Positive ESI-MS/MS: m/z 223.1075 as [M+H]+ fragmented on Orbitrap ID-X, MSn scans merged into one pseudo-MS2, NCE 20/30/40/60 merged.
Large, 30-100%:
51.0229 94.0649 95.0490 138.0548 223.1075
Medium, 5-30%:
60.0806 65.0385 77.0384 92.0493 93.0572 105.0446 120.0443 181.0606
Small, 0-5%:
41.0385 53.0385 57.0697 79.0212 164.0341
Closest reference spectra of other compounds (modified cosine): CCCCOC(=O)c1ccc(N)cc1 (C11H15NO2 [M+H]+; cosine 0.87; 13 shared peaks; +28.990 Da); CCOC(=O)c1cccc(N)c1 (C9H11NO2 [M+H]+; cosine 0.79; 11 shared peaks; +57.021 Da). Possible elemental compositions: C9H16F2N2S (0.0 ppm), C11H14N2O3 (-1.0 ppm), C6H15ClN6O (+2.9 ppm). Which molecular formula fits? C11H14N2O3. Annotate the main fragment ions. 138.0548 C7H8NO2+; 95.0490 C6H7O+; 94.0649 C6H8N+. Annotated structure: c1cc(NC(=O)NC(C)C)ccc1C(=O)O.
